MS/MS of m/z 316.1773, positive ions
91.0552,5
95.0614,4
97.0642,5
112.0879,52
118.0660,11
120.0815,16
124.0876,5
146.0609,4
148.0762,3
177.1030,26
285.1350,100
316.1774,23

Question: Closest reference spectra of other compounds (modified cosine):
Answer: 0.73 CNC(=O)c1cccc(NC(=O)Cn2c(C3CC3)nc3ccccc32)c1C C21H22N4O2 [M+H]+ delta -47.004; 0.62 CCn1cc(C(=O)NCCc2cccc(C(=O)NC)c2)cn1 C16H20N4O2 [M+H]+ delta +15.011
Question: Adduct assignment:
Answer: [M+H]+
Question: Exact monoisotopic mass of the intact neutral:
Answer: 315.1695
Question: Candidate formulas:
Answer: C16H21N5O2 (+1.6 ppm), C11H21F4N5O (+5.7 ppm), C10H26ClN5O4 (+8.5 ppm); 24 CHNOPSFCl formulas within 10 ppm
Question: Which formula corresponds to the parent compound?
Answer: C16H21N5O2
Question: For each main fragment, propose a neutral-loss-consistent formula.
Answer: 285.1350 C15H17N4O2+; 177.1030 C10H13N2O+; 120.0815 C8H10N+; 118.0660 C8H8N+; 112.0879 C5H10N3+
Question: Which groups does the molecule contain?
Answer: amide, aniline nitrogen, benzene ring, pyrazole
Question: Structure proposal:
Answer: CNC(=O)c1cccc(NCC(=O)Nc2cc(C)nn2C)c1C
Question: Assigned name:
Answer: 3-({[(1,3-dimethyl-1H-pyrazol-5-yl)carbamoyl]methyl}amino)-N,2-dimethylbenzamide
Question: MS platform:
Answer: Bruker timsTOF Pro 2
Question: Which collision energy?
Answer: 20/40/60 eV combined
Question: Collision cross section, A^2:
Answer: 170.3
